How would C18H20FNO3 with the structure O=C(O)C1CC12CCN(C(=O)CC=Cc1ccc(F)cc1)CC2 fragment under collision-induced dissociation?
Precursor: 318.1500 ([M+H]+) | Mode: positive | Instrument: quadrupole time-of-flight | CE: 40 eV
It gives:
- Abundant, above 30% of base peak: 135.061 [C9H8F+]; 138.092 [C8H12NO+]
- Less abundant, 5-30%: 93.070 [C7H9+]; 98.099 [C6H12N+]; 109.046 [C7H6F+]; 109.065 [C7H9O+]; 110.097 [C7H12N+]; 115.055 [C9H7+]; 121.064 [C8H9O+]; 133.045 [C9H6F+]; 145.046 [C10H6F+]; 163.054
CCS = 180.9
